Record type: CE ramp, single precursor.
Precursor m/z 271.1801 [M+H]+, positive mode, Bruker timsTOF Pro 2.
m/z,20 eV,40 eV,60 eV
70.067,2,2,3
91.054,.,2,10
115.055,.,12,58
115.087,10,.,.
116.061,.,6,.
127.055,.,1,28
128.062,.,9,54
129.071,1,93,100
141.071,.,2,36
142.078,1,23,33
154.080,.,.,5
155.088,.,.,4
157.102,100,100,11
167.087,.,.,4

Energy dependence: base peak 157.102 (C12H13+) at low CE -> 129.071 (C10H9+) at high CE.
FRAGMENTS: 157.102 C12H13+, 142.078 C11H10+, 141.071 C11H9+, 129.071 C10H9+, 128.062 C10H8+, 127.055 C10H7+, 115.055 C9H7+
FORMULA: C17H22N2O
SMILES: C(NC1CC1)C(=O)NC1CC2CCCc3cccc1c32
